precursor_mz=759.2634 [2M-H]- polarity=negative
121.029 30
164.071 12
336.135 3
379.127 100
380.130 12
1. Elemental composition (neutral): C19H19F3N2O3
2. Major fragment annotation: 164.071 C9H10NO2-, 121.029 C7H5O2-
3. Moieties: phenol; urea; benzene ring; trifluoromethyl
4. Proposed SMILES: O=C(NCCc1ccc(C(F)(F)F)cc1)N1CCOc2cc(O)ccc2C1
5. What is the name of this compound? 8-hydroxy-N-{2-[4-(trifluoromethyl)phenyl]ethyl}-2,3,4,5-tetrahydro-1,4-benzoxazepine-4-carboxamide
6. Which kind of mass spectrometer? Bruker timsTOF Pro 2
7. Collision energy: 20/40/60 eV combined
8. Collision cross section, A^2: 259.8
